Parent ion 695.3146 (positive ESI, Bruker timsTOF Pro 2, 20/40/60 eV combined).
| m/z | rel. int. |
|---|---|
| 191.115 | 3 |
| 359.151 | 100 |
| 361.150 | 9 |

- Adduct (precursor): [2M+Na]+
- Monoisotopic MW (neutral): 336.1620
- Identify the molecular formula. C16H24N4O2S
- Give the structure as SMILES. Cc1cnc(CCNC(=O)N2CCCN(C(=O)C3CC3)CC2)s1
